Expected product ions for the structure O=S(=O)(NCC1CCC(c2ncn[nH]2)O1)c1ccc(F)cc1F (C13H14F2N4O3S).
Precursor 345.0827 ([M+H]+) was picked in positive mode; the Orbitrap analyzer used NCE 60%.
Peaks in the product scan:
n|MZ|Intensity
1|176.9818|1.000
2|129.0144|0.703
3|108.0553|0.561
4|133.0633|0.549
5|134.0711|0.517
6|122.0710|0.427
7|141.0257|0.341
8|83.0476|0.329
